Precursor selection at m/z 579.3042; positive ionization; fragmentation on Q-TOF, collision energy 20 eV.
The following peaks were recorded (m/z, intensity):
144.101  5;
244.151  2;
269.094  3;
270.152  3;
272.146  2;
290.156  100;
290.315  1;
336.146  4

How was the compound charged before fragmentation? [2M+H]+. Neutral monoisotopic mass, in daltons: 289.1489. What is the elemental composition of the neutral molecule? C14H21F2NO3. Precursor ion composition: C28H43F4N2O6+. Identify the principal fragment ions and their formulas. 290.156 C14H22F2NO3+; 144.101 C7H14NO2+. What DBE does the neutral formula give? 4. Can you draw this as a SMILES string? CC1CCCN(C(=O)C2CCC(F)(F)CC2)C1C(=O)O. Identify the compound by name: 1-(4,4-difluorocyclohexanecarbonyl)-3-methylpiperidine-2-carboxylic acid.
